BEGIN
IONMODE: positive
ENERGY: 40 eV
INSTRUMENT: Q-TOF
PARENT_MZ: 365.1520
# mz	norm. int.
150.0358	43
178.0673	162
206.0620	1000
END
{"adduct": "[M+H]+", "formula": "C18H21FN2O5", "groups": "carboxylic acid, amide, lactam, benzene ring, aryl fluoride", "smiles": "O=C(O)CN(C(=O)c1cc(N2CCCC2=O)ccc1F)C1CCOCC1"}
